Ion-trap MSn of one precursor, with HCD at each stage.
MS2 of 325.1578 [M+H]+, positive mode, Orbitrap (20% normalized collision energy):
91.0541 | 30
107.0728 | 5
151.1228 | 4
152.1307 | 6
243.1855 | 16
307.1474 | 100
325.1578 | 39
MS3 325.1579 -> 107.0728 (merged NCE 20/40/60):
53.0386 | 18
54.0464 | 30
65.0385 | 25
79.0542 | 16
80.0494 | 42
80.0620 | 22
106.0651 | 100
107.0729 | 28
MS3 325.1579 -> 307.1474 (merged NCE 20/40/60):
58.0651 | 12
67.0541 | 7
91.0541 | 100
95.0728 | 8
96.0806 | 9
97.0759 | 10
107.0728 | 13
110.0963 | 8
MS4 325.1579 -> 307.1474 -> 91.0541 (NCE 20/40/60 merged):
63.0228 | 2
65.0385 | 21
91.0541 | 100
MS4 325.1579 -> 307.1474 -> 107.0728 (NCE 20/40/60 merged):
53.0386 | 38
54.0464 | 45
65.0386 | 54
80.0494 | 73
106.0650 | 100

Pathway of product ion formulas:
C16H25N2O3S+ -(C9H16NO3S)-> C7H9N+
C16H25N2O3S+ -(H2O)-> C16H23N2O2S+ -(C9H16N2O2S)-> C7H7+
C16H25N2O3S+ -(H2O)-> C16H23N2O2S+ -(C9H14NO2S)-> C7H9N+
{"formula": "C16H24N2O3S", "smiles": "O=S(=O)(Cc1ccccc1)N1CCN(CC(O)C2CC2)CC1", "name": "1-cyclopropyl-2-(4-phenylmethanesulfonylpiperazin-1-yl)ethan-1-ol"}
